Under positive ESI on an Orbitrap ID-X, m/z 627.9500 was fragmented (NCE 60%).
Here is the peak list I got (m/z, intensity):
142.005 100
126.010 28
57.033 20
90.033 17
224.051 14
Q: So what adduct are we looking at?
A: [M+H]+
Q: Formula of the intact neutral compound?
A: C24H17BrCl2FN3O5S
Q: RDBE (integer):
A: 16
Q: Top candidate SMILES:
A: CCC(=O)NS(=O)(=O)c1ccc(NC(=O)Cc2ccc(Br)c(Oc3cc(Cl)cc(C#N)c3)c2F)c(Cl)c1
Q: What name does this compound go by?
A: Elsulfavirine
